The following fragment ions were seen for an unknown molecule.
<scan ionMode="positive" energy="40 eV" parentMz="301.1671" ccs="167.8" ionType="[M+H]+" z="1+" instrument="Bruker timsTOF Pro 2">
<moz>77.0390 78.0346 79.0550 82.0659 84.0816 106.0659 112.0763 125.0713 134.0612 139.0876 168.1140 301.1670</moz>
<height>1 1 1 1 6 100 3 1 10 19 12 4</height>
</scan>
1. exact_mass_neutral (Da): 300.1586
2. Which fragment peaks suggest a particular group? 84.0816 = tetrahydropyridinium (piperidine type)
3. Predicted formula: C16H20N4O2
4. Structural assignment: Cc1noc(C2CCCN(C(=O)CCc3ccncc3)C2)n1
